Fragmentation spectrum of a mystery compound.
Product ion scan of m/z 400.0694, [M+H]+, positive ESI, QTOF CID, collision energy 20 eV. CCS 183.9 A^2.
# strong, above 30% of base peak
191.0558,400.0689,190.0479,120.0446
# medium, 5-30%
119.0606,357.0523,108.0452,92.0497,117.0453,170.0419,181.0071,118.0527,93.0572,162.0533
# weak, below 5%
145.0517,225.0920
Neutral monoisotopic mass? 399.0613. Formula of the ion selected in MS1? C15H13F3N5O3S+. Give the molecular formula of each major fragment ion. 190.0479 C8H7F3NO+, 162.0533 C7H7F3N+, 120.0446 C7H6NO+, 92.0497 C6H6N+. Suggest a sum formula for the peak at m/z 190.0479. C8H7F3NO+. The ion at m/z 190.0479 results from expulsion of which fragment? C7H6N4O2S. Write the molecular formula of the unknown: C15H12F3N5O3S. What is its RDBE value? 11. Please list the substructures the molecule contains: aniline nitrogen, sulfonamide, benzene ring, trifluoromethyl. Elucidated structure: O=S(=O)(Nc1ccccc1OCC(F)(F)F)c1cccc(-n2cnnn2)c1.
